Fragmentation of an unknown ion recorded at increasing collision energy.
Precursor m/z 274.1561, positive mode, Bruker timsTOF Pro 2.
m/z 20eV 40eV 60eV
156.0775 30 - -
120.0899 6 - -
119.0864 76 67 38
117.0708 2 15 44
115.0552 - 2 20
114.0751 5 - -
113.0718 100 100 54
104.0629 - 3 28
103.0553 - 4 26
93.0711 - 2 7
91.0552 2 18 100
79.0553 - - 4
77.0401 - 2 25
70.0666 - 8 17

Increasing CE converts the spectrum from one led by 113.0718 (C5H9N2O+) to one led by 91.0552 (C7H7+).
1. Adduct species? [M+H]+
2. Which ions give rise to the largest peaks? 156.0775 C6H10N3O2+; 119.0864 C9H11+; 117.0708 C9H9+; 115.0552 C9H7+; 113.0718 C5H9N2O+; 104.0629 C8H8+; 103.0553 C8H7+; 91.0552 C7H7+
3. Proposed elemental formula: C15H19N3O2
4. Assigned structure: n1c(NC(=O)NC(C)c2ccccc2C)oc(C)c1C
